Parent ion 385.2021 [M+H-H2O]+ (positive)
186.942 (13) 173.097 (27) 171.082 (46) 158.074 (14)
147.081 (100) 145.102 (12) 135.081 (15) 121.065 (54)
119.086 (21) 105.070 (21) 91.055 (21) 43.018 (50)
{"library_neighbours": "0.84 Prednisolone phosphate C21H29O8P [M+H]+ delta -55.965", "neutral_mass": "402.2042", "formula": "C23H30O6", "fragments": "147.081 C10H11O+; 121.065 C8H9O+; 43.018 C2H3O+", "smiles": "CC(=O)OCC(=O)C1(O)CCC2C3CCC4=CC(=O)C=CC4(C)C3C(O)CC21C", "name": "prednisolone acetate", "instrument": "Orbitrap ID-X", "collision_energy": "NCE 60"}
